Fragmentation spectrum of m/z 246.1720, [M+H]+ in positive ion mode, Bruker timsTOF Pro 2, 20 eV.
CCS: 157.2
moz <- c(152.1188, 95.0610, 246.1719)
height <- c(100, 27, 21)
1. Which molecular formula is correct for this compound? C13H19N5
2. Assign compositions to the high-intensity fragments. 152.1188 C8H14N3+, 95.0610 C5H7N2+
3. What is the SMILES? Cc1n[nH]cc1CN1CCCC(c2ccn[nH]2)C1
